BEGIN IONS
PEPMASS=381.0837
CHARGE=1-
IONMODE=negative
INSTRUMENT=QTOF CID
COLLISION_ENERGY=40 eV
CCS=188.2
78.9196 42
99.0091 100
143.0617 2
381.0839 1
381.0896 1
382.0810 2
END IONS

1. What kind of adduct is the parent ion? [M-H]-
2. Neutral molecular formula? C17H23BrN2O3
3. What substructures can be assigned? carboxylic acid; amide; tertiary amine; benzene ring; piperazine; aryl bromide
4. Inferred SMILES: CCC(c1ccc(Br)cc1)N1CCN(C(=O)CCC(=O)O)CC1
